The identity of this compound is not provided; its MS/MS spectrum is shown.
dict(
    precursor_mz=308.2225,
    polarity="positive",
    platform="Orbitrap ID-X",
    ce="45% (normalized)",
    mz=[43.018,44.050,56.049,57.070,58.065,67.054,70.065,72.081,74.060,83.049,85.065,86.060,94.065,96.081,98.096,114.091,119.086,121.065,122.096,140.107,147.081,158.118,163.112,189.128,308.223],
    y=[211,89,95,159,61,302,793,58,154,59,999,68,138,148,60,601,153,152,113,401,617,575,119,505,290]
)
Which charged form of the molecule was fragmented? [M+H]+. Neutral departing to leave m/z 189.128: C5H13NO2. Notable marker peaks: 57.070 = butyl cation. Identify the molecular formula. C18H29NO3. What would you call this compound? 1-(2-isopropyl-5-methylphenoxy)-3-[(tetrahydro-2-furanylmethyl)amino]-2-propanol. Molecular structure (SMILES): Cc1ccc(C(C)C)c(OCC(O)CNCC2CCCO2)c1.
